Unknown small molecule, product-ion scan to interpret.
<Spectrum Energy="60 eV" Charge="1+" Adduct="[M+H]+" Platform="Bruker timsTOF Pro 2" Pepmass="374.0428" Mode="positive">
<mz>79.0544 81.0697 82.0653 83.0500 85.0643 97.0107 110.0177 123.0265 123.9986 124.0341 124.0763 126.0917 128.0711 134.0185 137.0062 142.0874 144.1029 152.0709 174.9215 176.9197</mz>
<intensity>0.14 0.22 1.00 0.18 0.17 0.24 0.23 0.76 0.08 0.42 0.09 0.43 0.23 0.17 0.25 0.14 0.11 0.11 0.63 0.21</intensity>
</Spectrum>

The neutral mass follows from [M+H]+ as 374.0428 - 1.0073 = 373.0355 Da.
The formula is C15H20BrNO3S (+2.1 ppm, RDBE 6).
Observed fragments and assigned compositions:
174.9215 C5H4BrS+, loss of C10H17NO3
126.0917 C7H12NO+, loss of C8H9BrO2S
124.0341 C7H8S+, loss of C8H13BrNO3
123.0265 C7H7S+, loss of C8H14BrNO3
82.0653 C5H8N+, loss of C10H13BrO3S
Everything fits O=C(O)CC1CCN(C(=O)CCCc2ccc(Br)s2)CC1, a C15H20BrNO3S molecule.
Heads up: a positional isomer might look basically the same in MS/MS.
